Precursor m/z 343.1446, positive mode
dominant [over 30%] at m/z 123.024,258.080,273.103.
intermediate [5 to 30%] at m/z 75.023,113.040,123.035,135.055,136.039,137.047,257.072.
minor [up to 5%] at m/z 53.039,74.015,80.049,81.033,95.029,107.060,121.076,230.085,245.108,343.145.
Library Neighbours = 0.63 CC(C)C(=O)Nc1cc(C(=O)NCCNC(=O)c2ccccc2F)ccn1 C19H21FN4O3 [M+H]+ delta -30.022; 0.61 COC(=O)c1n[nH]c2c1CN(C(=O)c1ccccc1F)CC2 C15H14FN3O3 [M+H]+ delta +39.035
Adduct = [M+H]+
Neutral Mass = 342.1380
Candidate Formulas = C19H19FN2O3 (-1.9 ppm), C11H21ClF2N6O2 (-2.7 ppm), C12H19FN8OS (-3.9 ppm), C13H24ClFN2O5 (+4.5 ppm); 35 CHNOPSFCl formulas within 5 ppm
Formula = C19H19FN2O3
Fragments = 273.103 C15H14FN2O2+; 258.080 C14H11FN2O2+; 137.047 C7H7NO2+; 123.024 C7H4FO+; 75.023 C6H3+
Groups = amide, lactam, benzene ring, aryl fluoride
Smiles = CN1C(=O)C(C)(C)COc2cc(NC(=O)c3cccc(F)c3)ccc21
Instrument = Orbitrap ID-X, MSn scans merged into one pseudo-MS2
Collision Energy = stepped or merged NCE 20/30/40/60
